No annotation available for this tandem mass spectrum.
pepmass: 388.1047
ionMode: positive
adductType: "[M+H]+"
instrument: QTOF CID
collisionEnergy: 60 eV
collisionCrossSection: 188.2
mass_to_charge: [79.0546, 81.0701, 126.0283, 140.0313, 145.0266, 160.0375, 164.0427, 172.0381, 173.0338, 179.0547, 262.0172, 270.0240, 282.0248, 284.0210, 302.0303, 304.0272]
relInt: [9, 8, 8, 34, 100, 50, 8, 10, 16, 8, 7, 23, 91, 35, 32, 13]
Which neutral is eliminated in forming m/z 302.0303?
C5H10O
Composition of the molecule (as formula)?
C17H17ClF3N3O2
Structural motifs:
benzene ring, trifluoromethyl, aryl chloride
Structure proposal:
O=c1c(Cl)c(NCCC2CCCO2)cnn1-c1cccc(C(F)(F)F)c1
Known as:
4-chloro-5-{[2-(oxolan-2-yl)ethyl]amino}-2-[3-(trifluoromethyl)phenyl]-2,3-dihydropyridazin-3-one
